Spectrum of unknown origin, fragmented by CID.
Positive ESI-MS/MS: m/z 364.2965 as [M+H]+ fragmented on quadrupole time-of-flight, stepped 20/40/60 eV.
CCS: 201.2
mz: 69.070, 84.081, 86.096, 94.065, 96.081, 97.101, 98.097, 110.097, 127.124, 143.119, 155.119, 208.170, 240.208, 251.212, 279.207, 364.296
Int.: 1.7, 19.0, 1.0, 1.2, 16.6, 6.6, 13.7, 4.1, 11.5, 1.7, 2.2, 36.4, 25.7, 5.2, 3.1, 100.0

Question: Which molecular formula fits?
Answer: C21H37N3O2
Question: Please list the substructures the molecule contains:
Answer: amide; secondary amine; pyrrolidine
Question: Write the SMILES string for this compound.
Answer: C1CCC1CNC(=O)CNCC1CN(C(=O)CC2CCCCC2)CC1C
